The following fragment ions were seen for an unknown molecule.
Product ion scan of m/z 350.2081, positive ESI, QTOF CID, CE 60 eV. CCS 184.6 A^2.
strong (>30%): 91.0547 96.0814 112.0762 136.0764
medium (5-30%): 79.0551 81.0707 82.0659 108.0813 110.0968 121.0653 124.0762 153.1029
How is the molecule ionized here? [M+H]+
Formula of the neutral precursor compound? C18H27N3O4
What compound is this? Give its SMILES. COc1ccccc1CN(C)C(=O)CN1CCCC(O)(CC(N)=O)C1
